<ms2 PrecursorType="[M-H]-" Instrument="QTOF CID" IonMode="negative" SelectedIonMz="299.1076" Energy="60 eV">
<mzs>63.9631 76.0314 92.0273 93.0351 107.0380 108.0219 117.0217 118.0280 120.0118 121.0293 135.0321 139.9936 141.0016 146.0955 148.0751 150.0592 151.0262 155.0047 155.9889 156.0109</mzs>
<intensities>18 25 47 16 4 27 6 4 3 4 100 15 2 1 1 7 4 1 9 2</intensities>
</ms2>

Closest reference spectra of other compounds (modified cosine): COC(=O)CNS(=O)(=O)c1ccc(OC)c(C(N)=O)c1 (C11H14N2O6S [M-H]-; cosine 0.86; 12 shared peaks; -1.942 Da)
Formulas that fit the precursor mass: C13H20N2O4S (+1.7 ppm), C12H22ClFO5 (+3.0 ppm), C18H17FO3 (-4.3 ppm), C10H24N2O4S2 (-9.6 ppm); 44 CHNOPSFCl formulas within 10 ppm
Which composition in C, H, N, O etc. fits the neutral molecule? C13H20N2O4S
Which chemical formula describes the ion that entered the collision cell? C13H19N2O4S-
Major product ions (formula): 135.0321 C7H5NO2-, 76.0314 C6H4-, 63.9631 O2S-
Present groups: amide, methoxy, sulfonamide, benzene ring
Structure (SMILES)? CCC(C)(C)NS(=O)(=O)c1ccc(OC)c(C(N)=O)c1
